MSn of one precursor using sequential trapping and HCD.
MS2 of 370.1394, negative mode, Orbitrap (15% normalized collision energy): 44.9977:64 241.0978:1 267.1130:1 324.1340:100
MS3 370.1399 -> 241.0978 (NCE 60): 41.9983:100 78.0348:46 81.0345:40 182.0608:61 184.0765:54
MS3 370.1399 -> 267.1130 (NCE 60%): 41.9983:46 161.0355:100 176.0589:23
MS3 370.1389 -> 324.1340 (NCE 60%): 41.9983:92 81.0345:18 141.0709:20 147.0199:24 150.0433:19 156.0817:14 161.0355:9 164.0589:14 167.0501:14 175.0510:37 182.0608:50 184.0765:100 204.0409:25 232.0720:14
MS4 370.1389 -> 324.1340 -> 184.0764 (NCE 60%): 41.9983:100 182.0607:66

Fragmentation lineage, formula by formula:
C19H20N3O5- -(C5H7NO3)-> C14H13N2O2-
C19H20N3O5- -(C3H5NO3)-> C16H15N2O2-
C19H20N3O5- -(CH2O2)-> C18H18N3O3- -(C6H8N2O2)-> C12H10NO-
Question: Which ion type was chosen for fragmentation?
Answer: [M+HCOO]-
Question: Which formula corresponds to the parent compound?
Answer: C18H19N3O3
Question: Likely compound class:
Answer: Pyridines and derivatives / Pyridinecarboxylic acids and derivatives
Question: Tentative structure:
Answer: CNC(=O)c1cc(C(=O)NC2CC2)cn(Cc2ccccc2)c1=O
